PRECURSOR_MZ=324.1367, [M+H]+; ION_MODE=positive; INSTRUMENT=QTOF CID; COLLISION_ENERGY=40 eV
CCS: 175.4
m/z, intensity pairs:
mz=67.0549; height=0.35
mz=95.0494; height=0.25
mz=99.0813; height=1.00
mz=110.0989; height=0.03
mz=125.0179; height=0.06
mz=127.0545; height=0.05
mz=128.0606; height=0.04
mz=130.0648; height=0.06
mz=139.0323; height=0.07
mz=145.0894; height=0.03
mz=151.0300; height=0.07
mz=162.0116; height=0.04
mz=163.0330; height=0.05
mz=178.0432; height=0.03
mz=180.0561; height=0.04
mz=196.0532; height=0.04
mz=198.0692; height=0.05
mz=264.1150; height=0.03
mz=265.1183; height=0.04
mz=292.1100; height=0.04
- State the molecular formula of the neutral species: C17H22ClNO3
- SMILES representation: COCC1(C(=O)N2CCOC(c3ccc(Cl)cc3)C2)CCC1
